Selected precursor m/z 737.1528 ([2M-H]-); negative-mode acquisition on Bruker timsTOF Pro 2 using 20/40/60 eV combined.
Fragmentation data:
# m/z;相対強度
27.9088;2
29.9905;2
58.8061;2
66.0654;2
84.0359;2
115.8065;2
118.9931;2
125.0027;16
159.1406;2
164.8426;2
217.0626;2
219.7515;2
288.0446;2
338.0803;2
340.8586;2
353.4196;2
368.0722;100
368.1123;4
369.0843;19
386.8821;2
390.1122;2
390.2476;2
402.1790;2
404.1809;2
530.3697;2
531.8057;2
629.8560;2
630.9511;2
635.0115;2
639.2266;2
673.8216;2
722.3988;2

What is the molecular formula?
C15H16FN3O5S
Propose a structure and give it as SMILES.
O=C(O)c1ccc(NS(=O)(=O)c2cnn(C3CCOCC3)c2)cc1F
